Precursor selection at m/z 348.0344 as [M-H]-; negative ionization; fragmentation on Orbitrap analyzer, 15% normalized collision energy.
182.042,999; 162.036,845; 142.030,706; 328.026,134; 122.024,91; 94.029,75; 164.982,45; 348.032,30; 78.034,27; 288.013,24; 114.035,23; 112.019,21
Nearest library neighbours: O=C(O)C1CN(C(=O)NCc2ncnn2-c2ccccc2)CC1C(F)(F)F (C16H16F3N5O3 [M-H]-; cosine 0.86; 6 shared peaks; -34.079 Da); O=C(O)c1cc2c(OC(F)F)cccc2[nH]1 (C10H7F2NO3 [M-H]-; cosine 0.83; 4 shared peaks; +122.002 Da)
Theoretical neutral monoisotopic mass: 349.0418
Formulas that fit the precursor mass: C14H14F3NO2S2 (-0.4 ppm), C14H6F3N5O3 (-1.7 ppm), C8H14ClF2N5O4S (-1.8 ppm), C13H14Cl2F5N (-1.9 ppm), C21H13Cl2N (-2.4 ppm); 59 CHNOPSFCl formulas within 5 ppm
What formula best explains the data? C14H14F3NO2S2
Structure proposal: N(CC(O)c1ccc(-c2ccsc2)s1)C(=O)CCC(F)(F)F
